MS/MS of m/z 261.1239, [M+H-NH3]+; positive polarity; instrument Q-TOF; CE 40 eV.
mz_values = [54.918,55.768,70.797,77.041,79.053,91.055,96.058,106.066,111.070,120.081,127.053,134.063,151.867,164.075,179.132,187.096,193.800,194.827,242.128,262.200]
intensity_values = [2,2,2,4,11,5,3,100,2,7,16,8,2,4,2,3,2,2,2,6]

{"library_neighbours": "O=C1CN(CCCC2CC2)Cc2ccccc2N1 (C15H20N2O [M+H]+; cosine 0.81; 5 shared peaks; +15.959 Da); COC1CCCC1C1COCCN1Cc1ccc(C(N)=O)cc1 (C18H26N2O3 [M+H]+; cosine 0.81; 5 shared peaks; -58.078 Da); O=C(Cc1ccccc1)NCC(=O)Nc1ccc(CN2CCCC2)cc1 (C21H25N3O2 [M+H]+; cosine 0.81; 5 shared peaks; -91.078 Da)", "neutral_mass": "277.1426", "formula": "C14H19N3O3", "fragments": "106.066 C7H8N+; 91.055 C7H7+; 77.041 C6H5+", "smiles": "CCc1ccnc(C(=O)N2CC(OC)CC2C(N)=O)c1"}
